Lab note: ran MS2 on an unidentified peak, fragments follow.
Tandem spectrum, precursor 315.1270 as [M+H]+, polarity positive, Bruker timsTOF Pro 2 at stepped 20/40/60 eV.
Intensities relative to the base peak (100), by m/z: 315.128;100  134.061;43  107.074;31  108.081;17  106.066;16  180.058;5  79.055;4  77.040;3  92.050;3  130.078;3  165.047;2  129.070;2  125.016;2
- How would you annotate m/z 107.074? C7H9N+
- Diagnostic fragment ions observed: 77.040 = phenyl
- Which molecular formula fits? C18H19ClN2O
- Contained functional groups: amide, benzene ring, pyridine, pyrrolidine, aryl chloride
- Structure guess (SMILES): Cc1ccc(CC(=O)N2CCCC2c2ccc(Cl)cc2)cn1
